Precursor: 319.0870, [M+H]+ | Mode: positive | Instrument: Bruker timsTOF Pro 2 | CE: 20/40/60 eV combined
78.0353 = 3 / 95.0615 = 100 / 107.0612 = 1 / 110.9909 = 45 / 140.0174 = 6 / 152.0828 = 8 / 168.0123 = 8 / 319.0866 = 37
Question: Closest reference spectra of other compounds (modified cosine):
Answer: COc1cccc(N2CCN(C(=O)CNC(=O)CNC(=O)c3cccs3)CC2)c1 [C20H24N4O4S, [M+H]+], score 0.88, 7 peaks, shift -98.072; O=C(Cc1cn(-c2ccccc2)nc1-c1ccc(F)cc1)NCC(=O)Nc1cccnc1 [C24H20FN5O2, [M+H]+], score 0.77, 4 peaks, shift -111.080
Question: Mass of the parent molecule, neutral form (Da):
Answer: 318.0787
Question: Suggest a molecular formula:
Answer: C14H14N4O3S
Question: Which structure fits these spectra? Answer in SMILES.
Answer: O=C(CNC(=O)c1cccs1)NCC(=O)Nc1ccncc1
